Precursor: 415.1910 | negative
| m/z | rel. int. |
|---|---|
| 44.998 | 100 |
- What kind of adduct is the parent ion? [M+HCOO]-
- Which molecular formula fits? C18H30N2O4S
- Proposed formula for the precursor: C19H31N2O6S-
- In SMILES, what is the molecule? S1(=O)(=O)CCC(C(=O)N2CCN(C(=O)CCC3CCCCC3)CC2)C1
- Instrument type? Orbitrap ID-X
- Which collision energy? NCE 60%
